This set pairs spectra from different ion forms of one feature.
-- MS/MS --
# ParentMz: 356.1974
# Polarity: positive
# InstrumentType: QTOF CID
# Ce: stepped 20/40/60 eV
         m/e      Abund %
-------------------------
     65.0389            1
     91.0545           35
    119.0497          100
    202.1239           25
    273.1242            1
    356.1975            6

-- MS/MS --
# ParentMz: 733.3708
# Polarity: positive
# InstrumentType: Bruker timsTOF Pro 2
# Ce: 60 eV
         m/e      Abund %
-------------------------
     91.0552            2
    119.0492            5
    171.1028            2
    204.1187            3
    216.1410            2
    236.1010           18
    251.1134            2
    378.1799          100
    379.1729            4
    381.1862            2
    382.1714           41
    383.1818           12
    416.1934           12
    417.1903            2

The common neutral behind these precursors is 355.1901 from 356.1974 as [M+H]+; 355.1908 from 733.3708 as [2M+Na]+.
Question: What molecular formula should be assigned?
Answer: C20H25N3O3
Question: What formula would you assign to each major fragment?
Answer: from the [2M+Na]+ precursor, 378.1799 C20H25N3NaO3+; 119.0492 C8H7O+
Question: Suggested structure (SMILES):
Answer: Cc1cccc(C(=O)N2CCCCC2c2nnc(C3CCOCC3)o2)c1
Question: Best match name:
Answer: 1-(3-methylbenzoyl)-2-[5-(oxan-4-yl)-1,3,4-oxadiazol-2-yl]piperidine
